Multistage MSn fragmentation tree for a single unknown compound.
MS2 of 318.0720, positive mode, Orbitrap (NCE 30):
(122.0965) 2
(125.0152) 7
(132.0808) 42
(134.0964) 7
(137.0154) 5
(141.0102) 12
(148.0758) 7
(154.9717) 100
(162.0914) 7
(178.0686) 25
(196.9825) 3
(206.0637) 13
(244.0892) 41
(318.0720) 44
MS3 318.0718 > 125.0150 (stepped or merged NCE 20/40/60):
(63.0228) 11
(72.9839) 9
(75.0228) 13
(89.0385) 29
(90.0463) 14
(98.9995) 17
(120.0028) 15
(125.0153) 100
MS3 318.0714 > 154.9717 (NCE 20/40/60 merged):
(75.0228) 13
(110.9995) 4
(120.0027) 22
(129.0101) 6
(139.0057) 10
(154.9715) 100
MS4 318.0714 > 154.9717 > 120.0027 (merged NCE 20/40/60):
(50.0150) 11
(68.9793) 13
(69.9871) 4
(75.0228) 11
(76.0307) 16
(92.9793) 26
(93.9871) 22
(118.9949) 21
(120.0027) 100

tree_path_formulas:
C17H17ClNOS+ -(C10H11NOS)-> C7H6Cl+
C17H17ClNOS+ -(C10H13NO)-> C7H4ClS+ -(Cl)-> C7H4S+
- How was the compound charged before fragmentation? [M+H]+
- Best-fit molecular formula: C17H16ClNOS
- Assigned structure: Cc1cc(C)cc(N2C(=O)CSC2c2ccccc2Cl)c1
